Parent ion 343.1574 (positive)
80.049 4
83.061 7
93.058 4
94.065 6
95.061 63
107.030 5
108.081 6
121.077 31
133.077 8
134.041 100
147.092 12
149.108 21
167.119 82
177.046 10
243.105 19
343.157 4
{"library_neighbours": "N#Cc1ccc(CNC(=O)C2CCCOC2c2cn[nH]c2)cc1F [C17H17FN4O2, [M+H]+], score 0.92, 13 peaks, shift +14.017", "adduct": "[M+H]+", "neutral_mass": "342.1492", "formula": "C18H19FN4O2", "smiles": "Cn1cc(C2OCCCC2C(=O)NCc2ccc(C#N)c(F)c2)cn1", "instrument": "Bruker timsTOF Pro 2", "collision_energy": "40 eV", "ccs": "172.4"}
